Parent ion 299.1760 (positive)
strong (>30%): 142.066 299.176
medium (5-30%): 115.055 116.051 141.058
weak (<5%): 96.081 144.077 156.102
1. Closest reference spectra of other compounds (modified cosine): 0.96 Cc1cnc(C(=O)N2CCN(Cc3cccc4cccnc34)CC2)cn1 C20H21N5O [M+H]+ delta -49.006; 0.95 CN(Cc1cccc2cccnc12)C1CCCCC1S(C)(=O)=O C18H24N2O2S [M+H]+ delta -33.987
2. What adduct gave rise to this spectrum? [M+H]+
3. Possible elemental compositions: C18H22N2O2 (+2.0 ppm), C10H26N4O4S (+4.2 ppm), C11H27FN4S2 (+8.7 ppm); 24 CHNOPSFCl formulas within 10 ppm
4. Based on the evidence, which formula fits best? C18H22N2O2
5. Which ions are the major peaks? 142.066 C10H8N+; 141.058 C10H7N+
6. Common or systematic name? 2-{1-[(quinolin-8-yl)methyl]azepan-4-yl}acetic acid
7. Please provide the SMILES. O=C(O)CC1CCCN(Cc2cccc3cccnc23)CC1
8. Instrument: Bruker timsTOF Pro 2
9. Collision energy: 20/40/60 eV combined
10. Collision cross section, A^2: 168.0
